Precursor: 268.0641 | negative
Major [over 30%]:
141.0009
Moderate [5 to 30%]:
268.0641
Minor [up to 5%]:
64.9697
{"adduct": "[M-H]-", "formula": "C12H15NO4S", "fragments": "141.0009 C6H5O2S-", "rdbe": "6", "smiles": "O=C(O)C1CCCCN1S(=O)(=O)c1ccccc1", "instrument": "Orbitrap ID-X", "collision_energy": "20% (normalized)"}
